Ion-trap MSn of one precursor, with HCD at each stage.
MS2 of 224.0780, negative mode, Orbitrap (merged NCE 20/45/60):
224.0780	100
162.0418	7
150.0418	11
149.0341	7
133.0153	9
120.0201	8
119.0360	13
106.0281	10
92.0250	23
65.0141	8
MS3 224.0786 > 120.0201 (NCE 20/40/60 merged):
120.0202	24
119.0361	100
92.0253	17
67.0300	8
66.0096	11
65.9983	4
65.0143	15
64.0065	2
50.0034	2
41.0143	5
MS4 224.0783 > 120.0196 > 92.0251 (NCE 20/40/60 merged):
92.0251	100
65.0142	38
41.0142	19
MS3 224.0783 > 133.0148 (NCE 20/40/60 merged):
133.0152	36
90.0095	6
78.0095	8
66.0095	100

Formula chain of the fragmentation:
C8H10N5O3- -(C3H8N2O2)-> C5H2N3O- -(CO)-> C4H2N3-
C8H10N5O3- -(C3H9NO2)-> C5HN4O-
Adduct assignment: [M-H]-. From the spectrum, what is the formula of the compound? C8H11N5O3. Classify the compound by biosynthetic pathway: Alkaloids > Pseudoalkaloids > pteridine alkaloids. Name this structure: acyclovir. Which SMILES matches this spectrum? Nc1nc(=O)c2ncn(COCCO)c2[nH]1. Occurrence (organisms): Epicoccum nigrum.
